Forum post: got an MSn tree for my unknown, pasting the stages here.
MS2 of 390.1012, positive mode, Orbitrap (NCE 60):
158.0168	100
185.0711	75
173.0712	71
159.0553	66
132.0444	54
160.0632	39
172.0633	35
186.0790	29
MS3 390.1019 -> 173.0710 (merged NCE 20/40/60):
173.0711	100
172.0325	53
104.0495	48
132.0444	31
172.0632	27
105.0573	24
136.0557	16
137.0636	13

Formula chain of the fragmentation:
C19H18ClFN3O3+ -(C9H9ClFNO2)-> C10H9N2O+
PRECURSOR_TYPE: [M+H]+
State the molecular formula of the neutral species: C19H17ClFN3O3
SMILES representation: COCc1nc2cc(NC3CCN(c4ccc(F)c(Cl)c4)C3=O)ccc2o1
